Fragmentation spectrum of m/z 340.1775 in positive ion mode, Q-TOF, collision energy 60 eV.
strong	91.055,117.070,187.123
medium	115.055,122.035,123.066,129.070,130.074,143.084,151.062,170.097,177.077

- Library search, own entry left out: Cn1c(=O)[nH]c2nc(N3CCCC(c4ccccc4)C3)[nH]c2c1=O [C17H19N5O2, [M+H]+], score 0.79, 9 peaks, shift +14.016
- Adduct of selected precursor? [M+H]+
- Uncharged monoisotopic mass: 339.1695
- Molecular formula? C18H21N5O2
- Enter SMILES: Cn1c(=O)c2[nH]c(N3CCCC(c4ccccc4)C3)nc2n(C)c1=O
